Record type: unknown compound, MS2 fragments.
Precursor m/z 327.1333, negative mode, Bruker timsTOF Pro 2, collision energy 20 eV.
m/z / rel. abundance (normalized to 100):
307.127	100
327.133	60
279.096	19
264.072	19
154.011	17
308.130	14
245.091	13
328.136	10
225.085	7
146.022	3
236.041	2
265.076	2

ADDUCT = [M-H]-
NEUTRAL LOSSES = FH (hydrogen fluoride) to 307.127
FORMULA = C16H19F3N2O2
NAME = 2-(1-cyclobutyl-N-propylformamido)-N-(2,3,4-trifluorophenyl)acetamide
SMILES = CCCN(CC(=O)Nc1ccc(F)c(F)c1F)C(=O)C1CCC1
